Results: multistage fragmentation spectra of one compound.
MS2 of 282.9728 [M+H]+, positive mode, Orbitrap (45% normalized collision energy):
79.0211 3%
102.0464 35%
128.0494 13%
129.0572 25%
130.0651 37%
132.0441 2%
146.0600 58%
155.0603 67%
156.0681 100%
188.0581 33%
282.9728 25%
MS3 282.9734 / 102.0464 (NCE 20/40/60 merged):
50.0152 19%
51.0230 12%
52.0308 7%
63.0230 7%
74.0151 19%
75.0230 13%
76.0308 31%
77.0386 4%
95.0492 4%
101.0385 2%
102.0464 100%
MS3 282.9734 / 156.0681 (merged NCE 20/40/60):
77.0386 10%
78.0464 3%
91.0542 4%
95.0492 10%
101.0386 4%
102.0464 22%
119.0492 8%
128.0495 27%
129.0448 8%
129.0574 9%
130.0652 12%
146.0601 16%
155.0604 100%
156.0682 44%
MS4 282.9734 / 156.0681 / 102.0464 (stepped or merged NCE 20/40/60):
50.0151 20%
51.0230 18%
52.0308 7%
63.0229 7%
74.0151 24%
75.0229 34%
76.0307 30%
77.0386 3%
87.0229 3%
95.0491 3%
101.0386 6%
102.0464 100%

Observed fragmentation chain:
C10H8IN2+, minus I gives C10H8N2+, minus C2H2N2 gives C8H6+
- Suggest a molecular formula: C10H7IN2
- Likely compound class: Pyrimidines and pyrimidine derivatives
- SMILES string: c1ccc(-c2cc(I)ncn2)cc1
- Which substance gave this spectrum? 4-iodo-6-phenylpyrimidine
